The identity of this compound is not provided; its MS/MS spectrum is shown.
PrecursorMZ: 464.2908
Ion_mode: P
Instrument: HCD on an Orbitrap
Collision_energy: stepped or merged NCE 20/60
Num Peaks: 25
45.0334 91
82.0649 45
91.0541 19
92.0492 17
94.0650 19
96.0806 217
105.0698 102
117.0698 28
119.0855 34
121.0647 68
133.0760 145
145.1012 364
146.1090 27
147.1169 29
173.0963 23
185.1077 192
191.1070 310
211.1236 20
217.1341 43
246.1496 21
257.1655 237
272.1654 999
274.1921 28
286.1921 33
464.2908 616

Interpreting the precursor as [M+H]+ gives M = 464.2908 - 1.0073, i.e. 463.2835 Da.
With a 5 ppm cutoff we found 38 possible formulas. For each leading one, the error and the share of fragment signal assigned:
C28H37N3O3 +0.1 ppm, 100%
C21H37N9OS -1.4 ppm, 100%
C23H38ClN7O +1.9 ppm, 100%
C22H38N7O2P +2.3 ppm, 100%
C25H38FN3O4 -2.4 ppm, 100%
Tied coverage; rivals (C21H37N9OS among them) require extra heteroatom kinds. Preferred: C28H37N3O3, +0.1 ppm, RDBE 12.
With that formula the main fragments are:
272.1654 C17H22NO2+, loss of C11H16N2O
257.1655 C16H21N2O+, loss of C12H17NO2
191.1070 C12H15O2+, loss of C16H23N3O
185.1077 C12H13N2+, loss of C16H25NO3
145.1012 C11H13+, loss of C17H25N3O3
133.0760 C8H9N2+, loss of C20H29NO3
105.0698 C8H9+, loss of C20H29N3O3
96.0806 C6H10N+, loss of C22H28N2O3
45.0334 C2H5O+, loss of C26H33N3O2
Pieces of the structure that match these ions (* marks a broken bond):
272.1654 *C1CCN(CCc2ccc(C(C)(C)C(=O)O)cc2)CC1
257.1655 *CCC(CC*)c1nc2ccccc2n1CCOCC
191.1070 *CCc1ccc(C(C)(C)C(=O)O)cc1
145.1012 *CCc1ccc(C(*)(C)C)cc1
Compound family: Benzimidazoles
Answer: Bilastine; C28H37N3O3; N1(CCc2ccc(C(C)(C)C(=O)O)cc2)CCC(c2nc3ccccc3n2CCOCC)CC1
